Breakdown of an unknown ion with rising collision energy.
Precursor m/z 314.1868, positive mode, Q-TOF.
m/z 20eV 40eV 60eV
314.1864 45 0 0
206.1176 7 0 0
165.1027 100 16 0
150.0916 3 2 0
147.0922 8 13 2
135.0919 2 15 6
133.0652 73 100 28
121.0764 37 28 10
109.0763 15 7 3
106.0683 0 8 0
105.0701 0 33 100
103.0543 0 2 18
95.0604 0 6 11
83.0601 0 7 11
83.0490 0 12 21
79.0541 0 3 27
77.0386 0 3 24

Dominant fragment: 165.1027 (C9H13N2O+) at low energy, 105.0701 (C8H9+) at high energy.
1. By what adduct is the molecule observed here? [M+H]+
2. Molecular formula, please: C18H23N3O2
3. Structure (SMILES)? Cc1cccc(C)c1C(=O)NC1CCOC(c2ccnn2C)C1
